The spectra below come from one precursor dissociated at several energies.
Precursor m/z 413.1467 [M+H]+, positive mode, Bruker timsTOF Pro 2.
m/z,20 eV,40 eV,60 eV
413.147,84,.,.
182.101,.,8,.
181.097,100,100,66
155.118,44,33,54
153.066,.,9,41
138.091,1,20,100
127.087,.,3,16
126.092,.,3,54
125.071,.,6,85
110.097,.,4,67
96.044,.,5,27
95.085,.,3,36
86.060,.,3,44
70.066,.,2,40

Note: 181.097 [C9H13N2O2+] is the top peak at low CE, replaced by 138.091 [C8H12NO+] once the energy is high.
Question: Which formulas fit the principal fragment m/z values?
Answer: 181.097 C9H13N2O2+; 155.118 C8H15N2O+; 153.066 C7H9N2O2+; 138.091 C8H12NO+; 127.087 C6H11N2O+; 126.092 C7H12NO+; 125.071 C6H9N2O+; 110.097 C7H12N+
Question: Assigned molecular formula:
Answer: C15H23F3N4O4S
Question: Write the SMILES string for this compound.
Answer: O=C(NC1CCN(S(=O)(=O)C(F)(F)F)CC1)N1CCC(N2CCCC2=O)C1
